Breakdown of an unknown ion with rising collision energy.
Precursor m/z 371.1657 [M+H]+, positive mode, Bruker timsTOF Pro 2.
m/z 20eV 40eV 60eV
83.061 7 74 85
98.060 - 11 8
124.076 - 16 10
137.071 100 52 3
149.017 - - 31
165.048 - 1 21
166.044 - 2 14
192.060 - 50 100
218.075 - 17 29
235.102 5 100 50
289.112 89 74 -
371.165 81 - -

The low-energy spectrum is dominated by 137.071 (C7H9N2O+), the high-energy spectrum by 192.060 (C9H10N3S+).
Which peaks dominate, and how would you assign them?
289.112 C14H17N4OS+, 235.102 C11H15N4S+, 218.075 C11H12N3S+, 192.060 C9H10N3S+, 166.044 C7H8N3S+, 149.017 C7H5N2S+, 137.071 C7H9N2O+, 124.076 C7H10NO+
Which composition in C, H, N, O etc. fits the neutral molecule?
C18H22N6OS
Resolved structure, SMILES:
Cc1cnn(CCC(=O)N2CCN(c3ncnc4sc(C)cc34)CC2)c1
Q: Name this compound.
3-(4-methyl-1H-pyrazol-1-yl)-1-(4-{6-methylthieno[2,3-d]pyrimidin-4-yl}piperazin-1-yl)propan-1-one
